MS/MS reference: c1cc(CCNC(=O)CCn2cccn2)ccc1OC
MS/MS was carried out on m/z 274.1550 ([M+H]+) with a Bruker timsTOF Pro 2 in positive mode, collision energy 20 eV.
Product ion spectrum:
HIGH [> 30 %]: 135.081, 206.118, 123.056
MID [5–30 %]: 274.156, 152.108
Collision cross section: 161.5
